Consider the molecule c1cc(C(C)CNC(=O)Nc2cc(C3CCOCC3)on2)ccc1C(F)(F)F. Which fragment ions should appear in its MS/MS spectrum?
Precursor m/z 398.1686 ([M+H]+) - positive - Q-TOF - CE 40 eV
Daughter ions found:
(79.056 3)
(81.071 3)
(83.050 4)
(97.040 2)
(109.066 5)
(111.056 4)
(123.056 3)
(139.088 4)
(141.067 4)
(159.042 31)
(167.068 10)
(169.098 100)
(187.074 4)
(195.077 22)
(224.103 3)
